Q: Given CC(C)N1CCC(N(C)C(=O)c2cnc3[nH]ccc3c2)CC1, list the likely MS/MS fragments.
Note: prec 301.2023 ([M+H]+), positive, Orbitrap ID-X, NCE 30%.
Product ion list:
Intense (>30%) | 126.1272,145.0392
Moderate (5-30%) | 84.0803,301.2025
